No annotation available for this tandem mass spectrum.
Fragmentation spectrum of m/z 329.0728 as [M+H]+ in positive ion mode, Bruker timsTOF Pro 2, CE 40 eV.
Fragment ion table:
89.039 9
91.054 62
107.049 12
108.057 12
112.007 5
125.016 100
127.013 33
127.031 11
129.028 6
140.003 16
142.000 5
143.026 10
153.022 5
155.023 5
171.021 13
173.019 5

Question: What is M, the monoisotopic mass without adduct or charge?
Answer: 328.0648
Question: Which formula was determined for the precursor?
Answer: C14H18ClN2O3S+
Question: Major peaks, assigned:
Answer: 140.003 C7H5ClO+, 127.031 C7H8Cl+, 125.016 C7H6Cl+, 107.049 C7H7O+, 91.054 C7H7+
Question: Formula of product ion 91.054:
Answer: C7H7+
Question: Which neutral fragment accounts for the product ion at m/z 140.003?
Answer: C7H13N2O2S
Question: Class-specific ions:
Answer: 125.016 = chlorobenzyl
Question: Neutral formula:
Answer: C14H17ClN2O3S
Question: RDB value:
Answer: 7
Question: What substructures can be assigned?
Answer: methoxy, benzene ring, imidazole, aryl chloride
Question: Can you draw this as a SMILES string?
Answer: COc1cc(C)c(Cl)cc1S(=O)(=O)n1ccnc1C(C)C
